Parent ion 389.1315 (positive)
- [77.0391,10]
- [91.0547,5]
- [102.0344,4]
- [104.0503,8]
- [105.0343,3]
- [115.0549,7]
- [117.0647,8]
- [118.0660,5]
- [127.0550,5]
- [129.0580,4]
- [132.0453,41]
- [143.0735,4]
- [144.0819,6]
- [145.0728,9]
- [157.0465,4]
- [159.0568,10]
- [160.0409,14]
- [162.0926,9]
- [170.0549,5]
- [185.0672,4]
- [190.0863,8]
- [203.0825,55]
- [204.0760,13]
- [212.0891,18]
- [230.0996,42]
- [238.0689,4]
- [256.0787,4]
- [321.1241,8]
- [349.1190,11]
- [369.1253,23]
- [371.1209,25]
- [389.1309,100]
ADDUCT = [M+H]+
FORMULA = C20H18F2N2O4
RDBE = 12
SMILES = O=C(Cc1noc2ccccc12)N1CCOC(c2cccc(OC(F)F)c2)C1
INSTRUMENT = Bruker timsTOF Pro 2
COLLISION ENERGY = stepped 20/40/60 eV
CCS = 186.4
